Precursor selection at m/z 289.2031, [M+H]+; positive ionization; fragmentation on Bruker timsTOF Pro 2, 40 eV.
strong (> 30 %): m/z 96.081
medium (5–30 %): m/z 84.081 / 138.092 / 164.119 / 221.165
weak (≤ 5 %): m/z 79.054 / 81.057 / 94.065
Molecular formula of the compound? C16H24N4O. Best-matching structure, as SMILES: CC(C)(C)c1cnc(CN2CCCC2Cn2cccn2)o1.
